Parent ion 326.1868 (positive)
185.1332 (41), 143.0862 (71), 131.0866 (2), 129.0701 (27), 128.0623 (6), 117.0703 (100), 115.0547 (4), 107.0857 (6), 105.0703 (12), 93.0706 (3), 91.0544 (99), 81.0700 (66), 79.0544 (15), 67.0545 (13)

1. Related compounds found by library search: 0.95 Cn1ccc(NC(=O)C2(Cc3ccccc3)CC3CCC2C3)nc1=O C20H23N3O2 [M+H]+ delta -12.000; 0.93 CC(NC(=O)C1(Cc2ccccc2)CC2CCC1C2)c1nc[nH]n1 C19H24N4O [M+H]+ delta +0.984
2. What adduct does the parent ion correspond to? [M+H]+
3. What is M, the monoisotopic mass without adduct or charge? 325.1790
4. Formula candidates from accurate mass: C11H25ClFN7O (+0.6 ppm), C19H23N3O2 (+1.5 ppm), C12H20FN9O (+6.3 ppm), C12H28FN5S2 (+7.7 ppm); 27 CHNOPSFCl formulas within 10 ppm
5. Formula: C19H23N3O2
6. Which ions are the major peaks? 185.1332 C14H17+, 129.0701 C10H9+, 117.0703 C9H9+, 105.0703 C8H9+, 91.0544 C7H7+, 81.0700 C6H9+, 79.0544 C6H7+, 67.0545 C5H7+
7. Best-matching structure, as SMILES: CC(NC(=O)C1(Cc2ccccc2)CC2CCC1C2)c1ncon1
8. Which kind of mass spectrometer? Bruker timsTOF Pro 2
9. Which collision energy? 40 eV
10. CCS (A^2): 170.6
